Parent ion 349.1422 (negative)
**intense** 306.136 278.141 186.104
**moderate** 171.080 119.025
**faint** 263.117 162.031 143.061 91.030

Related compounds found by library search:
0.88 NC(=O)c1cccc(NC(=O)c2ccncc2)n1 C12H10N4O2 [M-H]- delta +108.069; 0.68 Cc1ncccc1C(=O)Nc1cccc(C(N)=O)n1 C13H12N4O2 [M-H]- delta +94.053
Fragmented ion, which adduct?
[M-H]-
Top-ranked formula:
C18H18N6O2
Give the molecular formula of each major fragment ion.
306.136 C17H16N5O-, 278.141 C16H16N5-, 186.104 C11H12N3-
SMILES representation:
Cc1nn(C)c2nc(C3CC3)cc(C(=O)Nc3cccc(C(N)=O)n3)c12
Instrument:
Bruker timsTOF Pro 2
Which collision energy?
40 eV
Collision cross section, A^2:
190.7
